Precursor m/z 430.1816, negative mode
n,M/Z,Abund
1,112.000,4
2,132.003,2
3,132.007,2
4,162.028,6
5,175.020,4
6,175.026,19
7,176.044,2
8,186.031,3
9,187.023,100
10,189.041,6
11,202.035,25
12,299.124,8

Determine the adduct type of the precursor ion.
[M+HCOO]-
Which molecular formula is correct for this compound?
C16H22F3N7O
Best-matching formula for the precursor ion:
C17H23F3N7O3-
functional_groups:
amide; tertiary amine; trifluoromethyl
Report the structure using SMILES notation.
CC(C)NC(=O)CN1CCCN(c2ccc3nnc(C(F)(F)F)n3n2)CC1
Instrument:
Bruker timsTOF Pro 2
Which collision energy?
60 eV
Collision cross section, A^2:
193.2
